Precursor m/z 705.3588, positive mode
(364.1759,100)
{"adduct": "[2M+Na]+", "neutral_mass": "341.1852", "formula": "C18H23N5O2", "instrument": "Bruker timsTOF Pro 2", "collision_energy": "40 eV", "ccs": "269.9"}
